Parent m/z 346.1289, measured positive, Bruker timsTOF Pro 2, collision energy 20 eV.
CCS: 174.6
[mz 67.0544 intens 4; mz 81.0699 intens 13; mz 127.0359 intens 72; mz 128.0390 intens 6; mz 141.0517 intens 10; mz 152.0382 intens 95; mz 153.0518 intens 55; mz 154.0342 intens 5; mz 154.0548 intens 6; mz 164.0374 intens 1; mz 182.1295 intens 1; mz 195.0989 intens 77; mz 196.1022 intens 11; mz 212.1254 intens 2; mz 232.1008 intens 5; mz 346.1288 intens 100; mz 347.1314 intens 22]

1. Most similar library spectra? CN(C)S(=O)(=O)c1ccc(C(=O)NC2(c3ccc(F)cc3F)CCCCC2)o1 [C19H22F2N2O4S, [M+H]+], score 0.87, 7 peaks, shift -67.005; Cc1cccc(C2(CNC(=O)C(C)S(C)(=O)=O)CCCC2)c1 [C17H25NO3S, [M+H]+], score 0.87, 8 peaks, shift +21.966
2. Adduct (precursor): [M+H]+
3. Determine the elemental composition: C16H21F2NO3S
4. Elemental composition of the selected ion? C16H22F2NO3S+
5. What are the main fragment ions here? 195.0989 C12H13F2+; 153.0518 C9H7F2+; 152.0382 C4H10NO3S+; 127.0359 C7H5F2+; 81.0699 C6H9+
6. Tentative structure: CCS(=O)(=O)CC(=O)NCC1(c2c(F)cccc2F)CCCC1
